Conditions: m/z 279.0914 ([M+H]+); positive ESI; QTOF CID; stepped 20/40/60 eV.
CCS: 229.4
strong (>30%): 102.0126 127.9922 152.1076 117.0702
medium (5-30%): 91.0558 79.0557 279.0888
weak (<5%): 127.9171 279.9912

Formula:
C12H14N4O2S
Elucidated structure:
O=C(Nc1cnns1)NC(CO)Cc1ccccc1
